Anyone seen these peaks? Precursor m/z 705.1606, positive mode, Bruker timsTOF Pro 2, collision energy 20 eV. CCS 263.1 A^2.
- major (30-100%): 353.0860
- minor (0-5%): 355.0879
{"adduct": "[2M+H]+", "formula": "C15H11F3N4O3", "fragments": "353.0860 C15H12F3N4O3+"}
